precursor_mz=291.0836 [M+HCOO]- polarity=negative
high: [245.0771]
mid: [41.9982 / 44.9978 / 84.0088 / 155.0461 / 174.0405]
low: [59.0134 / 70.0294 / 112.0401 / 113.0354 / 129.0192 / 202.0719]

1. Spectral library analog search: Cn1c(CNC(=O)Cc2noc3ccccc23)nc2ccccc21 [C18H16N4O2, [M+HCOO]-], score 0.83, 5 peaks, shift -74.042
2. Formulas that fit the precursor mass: C9H14N2O6 (+0.9 ppm), C7H16F2N2O3S (+1.7 ppm), C7H14ClF3N4 (-2.1 ppm), C10H12F6 (+4.4 ppm), C10H10N6O2 (-4.6 ppm); 12 CHNOPSFCl formulas within 5 ppm
3. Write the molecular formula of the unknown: C9H14N2O6
4. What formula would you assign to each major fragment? 245.0771 C9H13N2O6-, 155.0461 C6H7N2O3-, 41.9982 CNO-
5. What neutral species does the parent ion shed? CH2O2 (formic acid from the adduct) to 245.0771
6. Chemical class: Organooxygen compounds / Carbohydrates and carbohydrate conjugates
7. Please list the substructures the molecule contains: imide; alcohol; urea
8. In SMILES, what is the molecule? O=C1CCN(C2OC(CO)C(O)C2O)C(=O)N1
9. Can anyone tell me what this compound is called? 5,6-Dihydrouridine
10. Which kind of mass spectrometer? Orbitrap ID-X
11. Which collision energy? stepped or merged NCE 15/20/60
